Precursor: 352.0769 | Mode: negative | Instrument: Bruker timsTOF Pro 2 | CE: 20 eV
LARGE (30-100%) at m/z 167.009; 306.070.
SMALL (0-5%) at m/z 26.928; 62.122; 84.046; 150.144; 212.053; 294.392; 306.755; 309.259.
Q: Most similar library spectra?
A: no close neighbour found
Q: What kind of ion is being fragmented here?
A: [M+HCOO]-
Q: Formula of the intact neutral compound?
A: C14H14FN3O2S
Q: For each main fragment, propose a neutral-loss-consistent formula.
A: 306.070 C14H13FN3O2S-, 167.009 C7H4FN2S-, 84.046 C4H6NO-
Q: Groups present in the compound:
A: lactam; alcohol; benzene ring; thiazole; aryl fluoride
Q: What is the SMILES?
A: N1CC(O)CC2(CN(c3nc4cccc(F)c4s3)C2)C1=O
